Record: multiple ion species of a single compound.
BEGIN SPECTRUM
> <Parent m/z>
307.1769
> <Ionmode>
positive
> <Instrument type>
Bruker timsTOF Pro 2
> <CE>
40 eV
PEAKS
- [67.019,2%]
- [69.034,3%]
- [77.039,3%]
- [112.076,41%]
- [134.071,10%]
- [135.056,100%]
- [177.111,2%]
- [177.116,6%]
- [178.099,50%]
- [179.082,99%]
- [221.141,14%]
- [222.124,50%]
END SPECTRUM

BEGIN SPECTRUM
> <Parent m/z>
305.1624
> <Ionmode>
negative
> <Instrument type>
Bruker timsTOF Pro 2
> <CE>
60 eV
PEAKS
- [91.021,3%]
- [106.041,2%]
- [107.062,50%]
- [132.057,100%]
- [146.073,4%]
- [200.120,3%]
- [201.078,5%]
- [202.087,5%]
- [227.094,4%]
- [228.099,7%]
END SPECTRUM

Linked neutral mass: 306.1696 from 307.1769 as [M+H]+; 306.1697 from 305.1624 as [M-H]-
1. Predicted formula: C15H22N4O3
2. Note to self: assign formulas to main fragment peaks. from the [M-H]- precursor, 227.094 C12H11N4O-; 201.078 C10H9N4O-; 146.073 C8H8N3-; 132.057 C7H6N3-; 107.062 C6H7N2-
3. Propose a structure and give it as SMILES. CC1Cc2c(C(=O)N3CCNC(=O)C3(C)C)n[nH]c2C(C)O1
4. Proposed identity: rac-4-[(5R,7S)-5,7-dimethyl-1H,4H,5H,7H-pyrano[3,4-c]pyrazole-3-carbonyl]-3,3-dimethylpiperazin-2-one
